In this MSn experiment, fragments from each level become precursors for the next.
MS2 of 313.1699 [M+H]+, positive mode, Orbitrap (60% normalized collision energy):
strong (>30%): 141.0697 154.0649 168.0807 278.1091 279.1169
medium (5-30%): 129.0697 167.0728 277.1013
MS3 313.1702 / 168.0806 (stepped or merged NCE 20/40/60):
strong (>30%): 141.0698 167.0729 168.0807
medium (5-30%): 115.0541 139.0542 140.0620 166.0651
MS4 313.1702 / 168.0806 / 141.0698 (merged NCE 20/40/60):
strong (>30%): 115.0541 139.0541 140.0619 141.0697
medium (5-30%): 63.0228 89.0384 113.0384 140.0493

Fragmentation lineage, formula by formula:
C22H21N2+, minus C10H11N gives C12H10N+, minus CHN gives C11H9+
Molecular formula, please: C22H20N2
Resolved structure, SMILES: NC(c1ccc2ccccc2c1)C(N)c1ccc2ccccc2c1
